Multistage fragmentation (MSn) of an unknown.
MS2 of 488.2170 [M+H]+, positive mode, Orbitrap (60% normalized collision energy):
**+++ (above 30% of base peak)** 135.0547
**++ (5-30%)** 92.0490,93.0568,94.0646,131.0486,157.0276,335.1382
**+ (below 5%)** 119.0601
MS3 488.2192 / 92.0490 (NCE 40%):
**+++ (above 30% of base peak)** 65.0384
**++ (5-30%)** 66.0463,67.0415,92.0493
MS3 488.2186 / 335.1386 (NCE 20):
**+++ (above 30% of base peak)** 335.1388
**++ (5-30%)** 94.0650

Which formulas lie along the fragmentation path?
C28H30N3O5+, minus C22H24N2O5 gives C6H6N+
C28H30N3O5+, minus C8H11NO2 gives C20H19N2O3+
formula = C28H29N3O5
smiles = COC(=O)c1[nH]c(C)c(C(O)=C2C(=O)C(=O)N(Cc3cccnc3)C2c2ccc(C(C)C)cc2)c1C
